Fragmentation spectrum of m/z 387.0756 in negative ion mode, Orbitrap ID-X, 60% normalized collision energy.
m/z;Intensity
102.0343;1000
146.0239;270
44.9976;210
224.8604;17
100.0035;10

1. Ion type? [M+HCOO]-
2. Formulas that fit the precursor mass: C9H8F6N8 (-0.6 ppm), C18H15ClN2O3 (+0.8 ppm), C10H13F3N4O6 (-3.9 ppm), C13H24Cl2N2S2 (+4.7 ppm); 51 CHNOPSFCl formulas within 5 ppm
3. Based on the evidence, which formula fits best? C18H15ClN2O3
4. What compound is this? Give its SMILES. N#Cc1ccc(C(=O)OCC(=O)NCCc2ccc(Cl)cc2)cc1
